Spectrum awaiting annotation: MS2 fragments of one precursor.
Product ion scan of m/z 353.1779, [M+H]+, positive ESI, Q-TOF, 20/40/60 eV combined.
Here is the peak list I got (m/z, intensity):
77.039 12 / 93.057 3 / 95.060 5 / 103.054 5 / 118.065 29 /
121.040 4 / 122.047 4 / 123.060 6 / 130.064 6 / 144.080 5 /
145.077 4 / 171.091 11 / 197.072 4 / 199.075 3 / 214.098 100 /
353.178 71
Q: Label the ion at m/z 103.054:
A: C8H7+
Q: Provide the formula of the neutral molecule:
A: C20H21FN4O
Q: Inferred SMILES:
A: Cc1nn(-c2ccccc2)c(C)c1NC(=O)NC(C)c1ccc(F)cc1
